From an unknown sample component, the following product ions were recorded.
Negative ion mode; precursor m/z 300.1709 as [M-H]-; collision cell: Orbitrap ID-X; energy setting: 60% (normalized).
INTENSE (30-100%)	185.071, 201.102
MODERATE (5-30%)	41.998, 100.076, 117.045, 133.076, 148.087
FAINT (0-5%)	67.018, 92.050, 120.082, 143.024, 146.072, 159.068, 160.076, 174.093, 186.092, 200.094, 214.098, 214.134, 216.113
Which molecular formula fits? C17H23N3O2. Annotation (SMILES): CCCCC(=O)NN=C(C)c1cccc(NC(=O)C2CC2)c1.
